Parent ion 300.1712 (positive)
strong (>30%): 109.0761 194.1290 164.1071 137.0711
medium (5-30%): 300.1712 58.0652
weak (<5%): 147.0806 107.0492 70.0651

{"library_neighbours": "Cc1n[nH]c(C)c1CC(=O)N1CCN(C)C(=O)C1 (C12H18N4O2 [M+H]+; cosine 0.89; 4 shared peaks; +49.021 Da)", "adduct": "[M+H]+", "formula": "C17H21N3O2", "smiles": "Cc1n[nH]c(C)c1CC(=O)N1Cc2ccccc2OC(C)C1", "instrument": "Orbitrap ID-X", "collision_energy": "NCE 30%"}
